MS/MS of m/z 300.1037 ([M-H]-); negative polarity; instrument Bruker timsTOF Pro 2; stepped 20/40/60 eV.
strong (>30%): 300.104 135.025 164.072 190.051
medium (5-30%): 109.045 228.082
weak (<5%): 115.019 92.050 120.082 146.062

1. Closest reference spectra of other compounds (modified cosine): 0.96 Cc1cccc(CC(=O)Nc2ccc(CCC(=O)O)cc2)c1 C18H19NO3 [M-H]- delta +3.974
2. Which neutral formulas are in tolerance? C14H21Cl2N3 (-0.9 ppm), C17H16FNO3 (-1.5 ppm), C12H25ClFNS2 (+2.9 ppm), C9H15N7O5 (-8.3 ppm); 41 CHNOPSFCl formulas within 10 ppm
3. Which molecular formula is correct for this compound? C17H16FNO3
4. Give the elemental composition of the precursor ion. C17H15FNO3-
5. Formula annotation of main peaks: 190.051 C10H8NO3-; 164.072 C9H10NO2-; 135.025 C8H4FO-
6. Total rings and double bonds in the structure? 10
7. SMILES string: O=C(O)CCc1ccc(NC(=O)Cc2cccc(F)c2)cc1
8. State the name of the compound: 3-{4-[2-(3-fluorophenyl)acetamido]phenyl}propanoic acid
